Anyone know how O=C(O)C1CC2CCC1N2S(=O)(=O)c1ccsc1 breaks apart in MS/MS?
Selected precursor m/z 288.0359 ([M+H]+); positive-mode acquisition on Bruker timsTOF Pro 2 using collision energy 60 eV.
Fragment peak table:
> 162.038 3,
> 146.958 33,
> 130.963 5,
> 118.962 2,
> 117.058 2,
> 106.067 2,
> 102.986 2,
> 98.991 37,
> 97.012 2,
> 95.074 4,
> 94.066 19,
> 94.030 3,
> 93.058 2,
> 82.996 100,
> 80.051 11,
> 79.055 8,
> 77.040 17,
> 76.952 16,
> 68.051 9
